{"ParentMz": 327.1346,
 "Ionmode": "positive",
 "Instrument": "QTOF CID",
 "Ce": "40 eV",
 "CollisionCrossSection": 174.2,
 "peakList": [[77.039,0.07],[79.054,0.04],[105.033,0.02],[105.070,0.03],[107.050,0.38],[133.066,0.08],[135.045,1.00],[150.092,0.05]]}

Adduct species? [M+H]+. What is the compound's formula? C18H18N2O4. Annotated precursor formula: C18H19N2O4+. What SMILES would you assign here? O=C(NCc1ccc2c(c1)OCO2)NCC1Cc2ccccc2O1. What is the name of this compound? 1-[(1,3-dioxaindan-5-yl)methyl]-3-[(2,3-dihydro-1-benzofuran-2-yl)methyl]urea.
